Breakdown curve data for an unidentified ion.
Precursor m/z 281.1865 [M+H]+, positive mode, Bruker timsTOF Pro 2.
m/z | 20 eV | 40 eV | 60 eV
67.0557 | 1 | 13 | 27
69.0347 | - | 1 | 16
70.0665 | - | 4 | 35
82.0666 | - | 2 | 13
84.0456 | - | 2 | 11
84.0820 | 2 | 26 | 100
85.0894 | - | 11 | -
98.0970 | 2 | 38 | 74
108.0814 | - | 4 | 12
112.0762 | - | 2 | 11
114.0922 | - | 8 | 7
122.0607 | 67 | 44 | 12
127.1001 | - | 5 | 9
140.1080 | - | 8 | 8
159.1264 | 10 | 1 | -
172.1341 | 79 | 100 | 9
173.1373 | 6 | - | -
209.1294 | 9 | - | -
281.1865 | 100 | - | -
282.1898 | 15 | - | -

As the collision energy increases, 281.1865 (C15H25N2O3+) gives way to 84.0820 (C5H10N+) as the dominant ion.
- Proposed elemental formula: C15H24N2O3
- Resolved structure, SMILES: COCC1CN(Cc2ncc(C3CC3)o2)CC(C)(C)O1
